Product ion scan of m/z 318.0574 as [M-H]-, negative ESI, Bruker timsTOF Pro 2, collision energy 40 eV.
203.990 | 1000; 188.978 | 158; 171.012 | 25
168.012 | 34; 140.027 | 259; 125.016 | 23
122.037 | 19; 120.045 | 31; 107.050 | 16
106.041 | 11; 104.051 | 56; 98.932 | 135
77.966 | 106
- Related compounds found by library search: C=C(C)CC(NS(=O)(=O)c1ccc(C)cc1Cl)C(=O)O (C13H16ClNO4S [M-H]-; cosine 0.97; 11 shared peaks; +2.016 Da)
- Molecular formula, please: C13H18ClNO4S
- Proposed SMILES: Cc1cccc(S(=O)(=O)NC(CC(C)C)C(=O)O)c1Cl
